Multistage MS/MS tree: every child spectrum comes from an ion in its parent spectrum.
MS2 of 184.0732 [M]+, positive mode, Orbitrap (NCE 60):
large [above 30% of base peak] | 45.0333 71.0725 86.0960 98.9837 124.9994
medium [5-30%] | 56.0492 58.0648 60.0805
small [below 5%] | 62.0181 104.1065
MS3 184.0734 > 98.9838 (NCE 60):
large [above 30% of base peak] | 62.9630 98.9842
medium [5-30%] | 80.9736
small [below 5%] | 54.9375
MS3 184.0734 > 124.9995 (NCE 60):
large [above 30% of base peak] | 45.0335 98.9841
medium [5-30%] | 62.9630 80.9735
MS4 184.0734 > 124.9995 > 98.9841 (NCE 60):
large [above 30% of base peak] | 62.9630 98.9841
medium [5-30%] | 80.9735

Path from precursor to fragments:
C5H15NO4P+ -(C5H11N)-> H4O4P+
C5H15NO4P+ -(C3H9N)-> C2H6O4P+ -(C2H2)-> H4O4P+
FORMULA	C5H15NO4P+
CLASS	Organic nitrogen compounds > Organonitrogen compounds
SMILES	C[N+](C)(C)CCOP(=O)(O)O
NAME	phosphocholine
